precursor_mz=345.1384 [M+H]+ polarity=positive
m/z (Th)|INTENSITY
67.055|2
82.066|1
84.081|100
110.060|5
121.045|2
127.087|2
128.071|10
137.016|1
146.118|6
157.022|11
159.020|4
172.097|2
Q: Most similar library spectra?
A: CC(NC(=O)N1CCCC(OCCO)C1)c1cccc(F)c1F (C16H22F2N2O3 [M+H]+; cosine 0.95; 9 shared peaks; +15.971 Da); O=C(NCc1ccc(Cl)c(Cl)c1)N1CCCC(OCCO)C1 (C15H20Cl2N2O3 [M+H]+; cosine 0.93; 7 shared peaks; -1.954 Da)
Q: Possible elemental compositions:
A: C16H22ClFN2O3 (+2.4 ppm), C10H17FN10OS (+5.7 ppm), C10H20F3N6O2P (-7.6 ppm), C17H25FO2S2 (+9.1 ppm), C14H21ClF4N2O (+9.5 ppm); 72 CHNOPSFCl formulas within 10 ppm
Q: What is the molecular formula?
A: C16H22ClFN2O3
Q: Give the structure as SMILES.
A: CC(NC(=O)N1CCCC(OCCO)C1)c1c(F)cccc1Cl
Q: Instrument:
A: Bruker timsTOF Pro 2
Q: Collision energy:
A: 40 eV
Q: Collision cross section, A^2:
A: 171.2
